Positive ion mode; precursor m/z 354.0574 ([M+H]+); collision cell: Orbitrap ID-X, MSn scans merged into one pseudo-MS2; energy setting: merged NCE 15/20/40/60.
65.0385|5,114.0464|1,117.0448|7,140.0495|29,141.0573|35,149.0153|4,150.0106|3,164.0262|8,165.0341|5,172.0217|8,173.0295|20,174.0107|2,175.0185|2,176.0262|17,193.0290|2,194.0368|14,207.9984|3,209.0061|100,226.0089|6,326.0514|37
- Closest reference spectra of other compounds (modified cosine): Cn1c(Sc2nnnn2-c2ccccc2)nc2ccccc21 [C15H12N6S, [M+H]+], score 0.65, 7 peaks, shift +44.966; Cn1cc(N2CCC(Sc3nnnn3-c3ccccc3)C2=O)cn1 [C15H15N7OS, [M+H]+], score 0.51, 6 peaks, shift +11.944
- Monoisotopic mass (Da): 353.0502
- Candidate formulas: C17H12ClN5S (-0.2 ppm), C9H13ClF5N5S (+0.3 ppm), C13H11N3O9 (+1.7 ppm), C13H13FN5O2PS (-2.9 ppm); 59 CHNOPSFCl formulas within 5 ppm
- Elemental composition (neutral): C17H12ClN5S
- What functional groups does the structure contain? benzene ring, pyridine, aryl chloride
- Any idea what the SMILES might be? Cc1cc(Sc2nnnn2-c2ccccc2)nc2ccc(Cl)cc12
